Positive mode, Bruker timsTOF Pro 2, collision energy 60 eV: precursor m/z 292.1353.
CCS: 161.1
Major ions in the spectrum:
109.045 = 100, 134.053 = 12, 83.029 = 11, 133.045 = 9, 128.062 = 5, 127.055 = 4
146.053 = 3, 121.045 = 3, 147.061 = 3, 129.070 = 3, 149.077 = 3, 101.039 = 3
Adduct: [M+H]+
Formula: C16H18FNO3
Smiles: O=C(O)C1CCN(C(=O)C2(Cc3ccccc3F)CC2)C1
